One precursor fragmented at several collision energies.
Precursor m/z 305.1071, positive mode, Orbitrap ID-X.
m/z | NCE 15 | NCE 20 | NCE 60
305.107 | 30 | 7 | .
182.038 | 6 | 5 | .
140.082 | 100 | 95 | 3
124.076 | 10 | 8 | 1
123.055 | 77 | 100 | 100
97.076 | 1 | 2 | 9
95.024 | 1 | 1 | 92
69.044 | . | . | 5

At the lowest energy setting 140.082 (C6H10N3O+) is the base peak; at the highest, 123.055 (C6H7N2O+) is.
The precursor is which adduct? [M+H]+
Annotated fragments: 140.082 C6H10N3O+; 123.055 C6H7N2O+; 95.024 C4H3N2O+
Formula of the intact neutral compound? C14H16N4O2S
Assigned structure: CCn1cc(C(=O)NC(=S)Nc2cccc(OC)c2)cn1
